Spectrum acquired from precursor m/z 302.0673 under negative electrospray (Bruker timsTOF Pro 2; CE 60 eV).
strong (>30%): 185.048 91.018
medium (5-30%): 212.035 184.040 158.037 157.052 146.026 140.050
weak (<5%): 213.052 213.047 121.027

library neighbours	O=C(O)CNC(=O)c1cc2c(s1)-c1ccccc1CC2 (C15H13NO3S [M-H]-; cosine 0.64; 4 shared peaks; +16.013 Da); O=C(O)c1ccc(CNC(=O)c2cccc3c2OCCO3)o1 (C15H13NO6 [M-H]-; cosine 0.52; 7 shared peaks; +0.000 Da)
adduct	[M-H]-
neutral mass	303.0743
formula	C15H13NO6
groups	carboxylic acid; amide; benzene ring; furan
name	5-{[(1,3-dioxaindan-4-yl)formamido]methyl}-2-methylfuran-3-carboxylic acid
smiles	Cc1oc(CNC(=O)c2cccc3c2OCO3)cc1C(=O)O
